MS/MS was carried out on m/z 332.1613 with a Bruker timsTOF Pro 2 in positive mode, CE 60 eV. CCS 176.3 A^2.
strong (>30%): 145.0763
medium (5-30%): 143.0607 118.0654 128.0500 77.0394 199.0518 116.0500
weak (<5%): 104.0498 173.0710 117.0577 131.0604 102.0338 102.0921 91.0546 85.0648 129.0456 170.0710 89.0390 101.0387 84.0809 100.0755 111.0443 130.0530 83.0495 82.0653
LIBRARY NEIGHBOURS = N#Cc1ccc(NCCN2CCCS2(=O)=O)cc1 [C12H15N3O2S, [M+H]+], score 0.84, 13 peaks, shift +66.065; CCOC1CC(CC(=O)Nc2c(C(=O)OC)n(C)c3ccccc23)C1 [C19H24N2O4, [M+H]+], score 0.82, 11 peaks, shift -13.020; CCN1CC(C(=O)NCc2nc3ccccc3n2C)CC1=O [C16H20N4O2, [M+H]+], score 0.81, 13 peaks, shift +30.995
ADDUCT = [M+H]+
CANDIDATE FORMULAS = C17H27ClFNS (+1.0 ppm), C14H28ClF2NOS (-2.4 ppm), C17H21N3O4 (+2.5 ppm); 44 CHNOPSFCl formulas within 10 ppm
FORMULA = C17H21N3O4
FRAGMENTS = 199.0518 C11H7N2O2+, 173.0710 C10H9N2O+, 145.0763 C9H9N2+, 143.0607 C9H7N2+, 128.0500 C9H6N+, 77.0394 C6H5+
SMILES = c1cccc2c(NC(=O)N3CCCC3CO)c(C(=O)OC)n(C)c12
NAME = methyl 3-{[2-(hydroxymethyl)pyrrolidine-1-carbonyl]amino}-1-methyl-1H-indole-2-carboxylate
